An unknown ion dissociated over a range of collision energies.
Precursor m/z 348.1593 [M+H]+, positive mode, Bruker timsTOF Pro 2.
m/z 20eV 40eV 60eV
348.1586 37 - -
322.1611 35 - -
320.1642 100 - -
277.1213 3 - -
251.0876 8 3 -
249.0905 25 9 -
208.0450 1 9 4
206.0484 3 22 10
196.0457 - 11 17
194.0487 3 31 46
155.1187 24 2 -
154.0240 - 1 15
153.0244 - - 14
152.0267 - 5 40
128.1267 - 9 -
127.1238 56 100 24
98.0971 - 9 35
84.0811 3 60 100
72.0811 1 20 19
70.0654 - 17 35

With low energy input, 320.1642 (C16H23ClN5+) is the prominent product ion; with high energy input, 84.0811 (C5H10N+) is.
formula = C17H22ClN5O
smiles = N1CCCN(Cc2nnc(-c3ccc(Cl)cc3)n2C)C(CC)C1=O
